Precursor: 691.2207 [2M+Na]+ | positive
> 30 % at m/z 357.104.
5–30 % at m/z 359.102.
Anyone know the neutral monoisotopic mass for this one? 334.1151
Which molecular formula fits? C17H19FN2O2S
Write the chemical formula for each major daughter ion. 357.104 C17H19FN2NaO2S+
Instrument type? Bruker timsTOF Pro 2
CE: stepped 20/40/60 eV
Collision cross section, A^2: 259.5
